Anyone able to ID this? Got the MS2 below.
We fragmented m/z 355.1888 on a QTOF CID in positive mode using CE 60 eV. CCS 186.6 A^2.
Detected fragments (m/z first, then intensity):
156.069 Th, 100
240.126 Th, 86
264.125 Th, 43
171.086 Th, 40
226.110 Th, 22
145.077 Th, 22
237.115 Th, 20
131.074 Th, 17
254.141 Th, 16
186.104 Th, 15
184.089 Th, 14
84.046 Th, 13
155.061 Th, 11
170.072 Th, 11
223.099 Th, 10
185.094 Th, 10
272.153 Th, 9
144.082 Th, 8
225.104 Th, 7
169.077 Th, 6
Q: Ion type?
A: [M+H]+
Q: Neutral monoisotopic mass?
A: 354.1804
Q: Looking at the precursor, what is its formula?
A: C18H23N6O2+
Q: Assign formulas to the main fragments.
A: 264.125 C15H14N5+; 254.141 C14H16N5+; 240.126 C13H14N5+; 237.115 C14H13N4+; 226.110 C12H12N5+; 223.099 C13H11N4+; 131.074 C9H9N+; 84.046 C4H6NO+
Q: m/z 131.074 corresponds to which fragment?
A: C9H9N+
Q: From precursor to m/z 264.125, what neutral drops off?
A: C3H9NO2
Q: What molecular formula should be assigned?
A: C18H22N6O2
Q: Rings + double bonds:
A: 11
Q: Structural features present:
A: amide, aniline nitrogen, benzene ring, indole, morpholine
Q: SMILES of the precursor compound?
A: Cn1c(-c2cn(C)c3ccccc23)nnc1N1CCOC(CC(N)=O)C1
